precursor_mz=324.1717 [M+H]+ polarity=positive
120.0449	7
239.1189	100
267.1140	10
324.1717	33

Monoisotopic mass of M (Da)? 323.1634
Candidate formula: C19H21N3O2
Can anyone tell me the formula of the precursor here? C19H22N3O2+
Annotate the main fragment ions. 267.1140 C16H15N2O2+, 239.1189 C15H15N2O+, 120.0449 C7H6NO+
Seeing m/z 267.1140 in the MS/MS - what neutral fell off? C3H7N
Structure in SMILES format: Cc1ccc(C(=O)NC(Cc2ccccc2)C(=O)NC2CC2)cn1
Instrument: Bruker timsTOF Pro 2
Which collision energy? 20 eV
